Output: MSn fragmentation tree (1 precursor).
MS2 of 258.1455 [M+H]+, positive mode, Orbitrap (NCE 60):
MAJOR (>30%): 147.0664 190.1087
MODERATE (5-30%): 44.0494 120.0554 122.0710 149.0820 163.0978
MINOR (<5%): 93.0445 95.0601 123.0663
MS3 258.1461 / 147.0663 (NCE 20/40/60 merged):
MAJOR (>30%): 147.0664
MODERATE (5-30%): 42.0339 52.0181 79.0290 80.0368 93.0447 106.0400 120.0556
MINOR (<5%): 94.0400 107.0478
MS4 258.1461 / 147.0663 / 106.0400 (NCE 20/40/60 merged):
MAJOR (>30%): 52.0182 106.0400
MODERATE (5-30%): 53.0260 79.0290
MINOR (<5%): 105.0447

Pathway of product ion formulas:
C12H16N7+, minus C5H9N3 gives C7H7N4+, minus C2H3N gives C5H4N3+
Best-fit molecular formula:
C12H15N7
Q: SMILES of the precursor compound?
n1cc2c(NCCn3cccn3)nc(C)nc2n1C
